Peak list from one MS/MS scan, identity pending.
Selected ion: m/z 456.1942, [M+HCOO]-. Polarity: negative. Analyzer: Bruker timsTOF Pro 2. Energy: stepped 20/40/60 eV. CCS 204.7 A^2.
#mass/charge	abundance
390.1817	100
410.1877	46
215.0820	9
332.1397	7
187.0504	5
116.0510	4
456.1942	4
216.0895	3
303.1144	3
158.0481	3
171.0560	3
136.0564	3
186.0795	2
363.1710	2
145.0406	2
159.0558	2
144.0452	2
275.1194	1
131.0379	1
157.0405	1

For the [M+HCOO]- case the neutral comes to 456.1942 - 44.9982 = 411.1960 Da.
Accurate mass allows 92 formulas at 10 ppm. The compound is C23H26FN3O3 (+0.4 ppm, 12 rings plus double bonds).
Main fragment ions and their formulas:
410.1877 C23H25FN3O3-, loss of formic acid from the adduct (CH2O2)
390.1817 C23H24N3O3-, loss of CH3FO2
332.1397 C20H18N3O2-, loss of C4H9FO3
215.0820 C12H11N2O2-, loss of C12H16FNO3
187.0504 C10H7N2O2-, loss of C14H20FNO3
Assigned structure O=C(NC1CC1)c1cccc(CNC(=O)C(c2ccccc2F)N2CCOCC2)c1; molecular formula C23H26FN3O3.
